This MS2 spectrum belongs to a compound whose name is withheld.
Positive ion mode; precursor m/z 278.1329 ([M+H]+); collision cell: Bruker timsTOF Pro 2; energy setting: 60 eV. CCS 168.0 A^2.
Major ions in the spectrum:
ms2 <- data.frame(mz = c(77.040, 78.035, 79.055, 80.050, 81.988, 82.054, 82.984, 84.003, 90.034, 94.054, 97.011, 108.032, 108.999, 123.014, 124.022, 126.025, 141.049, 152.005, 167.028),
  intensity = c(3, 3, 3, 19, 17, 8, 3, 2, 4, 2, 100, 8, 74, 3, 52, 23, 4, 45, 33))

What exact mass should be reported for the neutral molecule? 277.1249. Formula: C14H19N3OS. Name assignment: 6,6-dimethyl-N-[5-(methylsulfanyl)pyridin-2-yl]-3-azabicyclo[3.1.0]hexane-3-carboxamide. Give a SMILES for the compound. CSc1ccc(NC(=O)N2CC3C(C2)C3(C)C)nc1.
